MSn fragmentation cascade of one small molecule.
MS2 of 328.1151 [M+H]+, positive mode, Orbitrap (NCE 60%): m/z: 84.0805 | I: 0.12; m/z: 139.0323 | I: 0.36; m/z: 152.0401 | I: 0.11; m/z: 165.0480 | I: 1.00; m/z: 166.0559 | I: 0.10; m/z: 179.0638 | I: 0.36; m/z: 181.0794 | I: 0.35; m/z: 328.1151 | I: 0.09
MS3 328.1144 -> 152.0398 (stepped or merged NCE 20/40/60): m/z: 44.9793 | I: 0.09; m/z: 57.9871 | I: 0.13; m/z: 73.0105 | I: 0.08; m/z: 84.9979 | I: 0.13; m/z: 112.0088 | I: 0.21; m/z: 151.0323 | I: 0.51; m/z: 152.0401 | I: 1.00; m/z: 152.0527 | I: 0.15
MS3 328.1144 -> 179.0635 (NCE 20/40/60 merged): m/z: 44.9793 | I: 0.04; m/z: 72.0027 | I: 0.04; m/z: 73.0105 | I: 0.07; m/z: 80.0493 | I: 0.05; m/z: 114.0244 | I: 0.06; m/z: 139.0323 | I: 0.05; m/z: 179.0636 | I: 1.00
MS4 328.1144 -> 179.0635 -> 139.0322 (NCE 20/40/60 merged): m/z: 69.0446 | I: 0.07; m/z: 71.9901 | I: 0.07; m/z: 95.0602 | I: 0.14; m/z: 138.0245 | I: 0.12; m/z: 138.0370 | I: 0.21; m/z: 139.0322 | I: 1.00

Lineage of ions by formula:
C14H22N3O2S2+ -(C5H11NO2S)-> C9H11N2S+ -(C3H4)-> C6H7N2S+
{"formula": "C14H21N3O2S2", "name": "1-{[2-METHYL-6-(PROPAN-2-YL)IMIDAZO[2,1-B][1,3]THIAZOL-5-YL]SULFONYL}PIPERIDINE", "smiles": "Cc1cn2c(S(=O)(=O)N3CCCCC3)c(C(C)C)nc2s1"}
